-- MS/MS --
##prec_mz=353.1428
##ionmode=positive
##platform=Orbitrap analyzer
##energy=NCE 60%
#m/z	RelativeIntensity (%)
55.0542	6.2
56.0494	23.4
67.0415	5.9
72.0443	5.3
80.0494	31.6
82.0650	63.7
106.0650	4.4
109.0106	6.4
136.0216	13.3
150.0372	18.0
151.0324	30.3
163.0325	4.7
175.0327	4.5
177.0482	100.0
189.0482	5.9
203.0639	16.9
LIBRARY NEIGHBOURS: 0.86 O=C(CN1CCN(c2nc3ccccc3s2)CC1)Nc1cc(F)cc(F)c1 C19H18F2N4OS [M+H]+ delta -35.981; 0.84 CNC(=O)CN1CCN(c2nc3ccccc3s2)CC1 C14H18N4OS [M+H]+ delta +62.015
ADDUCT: [M+H]+
FORMULA: C19H20N4OS
FRAGMENTS: 177.0482 C9H9N2S+; 82.0650 C5H8N+; 80.0494 C5H6N+
SMILES: O=C(CN1CCN(c2nc3ccccc3s2)CC1)Nc1ccccc1
